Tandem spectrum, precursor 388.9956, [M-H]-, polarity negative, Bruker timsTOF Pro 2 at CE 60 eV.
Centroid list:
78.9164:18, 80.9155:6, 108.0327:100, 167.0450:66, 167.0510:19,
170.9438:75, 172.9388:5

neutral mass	390.0027
formula	C14H13BrF2N2O4
name	methyl 4-[5-bromo-2-(difluoromethoxy)phenyl]-6-methyl-2-oxo-1,2,3,4-tetrahydropyrimidine-5-carboxylate
smiles	COC(=O)C1=C(C)NC(=O)NC1c1cc(Br)ccc1OC(F)F
